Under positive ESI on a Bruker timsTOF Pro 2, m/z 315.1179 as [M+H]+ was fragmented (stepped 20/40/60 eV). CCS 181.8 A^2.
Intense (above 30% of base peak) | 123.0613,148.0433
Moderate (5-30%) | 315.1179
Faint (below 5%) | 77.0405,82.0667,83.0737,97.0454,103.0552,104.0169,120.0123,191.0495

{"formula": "C14H19FN2O3S", "smiles": "Cc1ccc(CNC(=O)CN2CCS(=O)(=O)CC2)cc1F", "name": "2-(1,1-dioxo-1lambda6-thiomorpholin-4-yl)-N-[(3-fluoro-4-methylphenyl)methyl]acetamide"}
